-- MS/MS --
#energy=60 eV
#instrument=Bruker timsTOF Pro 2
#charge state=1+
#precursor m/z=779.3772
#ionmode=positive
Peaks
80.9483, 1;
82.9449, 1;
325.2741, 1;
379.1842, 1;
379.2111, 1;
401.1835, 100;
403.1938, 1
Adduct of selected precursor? [2M+Na]+. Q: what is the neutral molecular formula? C23H26N2O3. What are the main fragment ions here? 401.1835 C23H26N2NaO3+.
